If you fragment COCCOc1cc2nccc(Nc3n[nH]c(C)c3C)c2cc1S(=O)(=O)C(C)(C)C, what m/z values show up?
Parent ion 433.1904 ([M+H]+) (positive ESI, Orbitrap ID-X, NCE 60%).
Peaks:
Big peaks, above 30% of base peak | 226.1219 / 253.1089
Mid-size peaks, 5-30% | 81.0335 / 225.1141 / 254.1168 / 255.0704 / 255.1245 / 267.1246 / 281.1407
Small peaks, below 5% | 132.0684 / 211.0986 / 212.0823 / 224.1065 / 252.1011 / 271.0468 / 283.0656
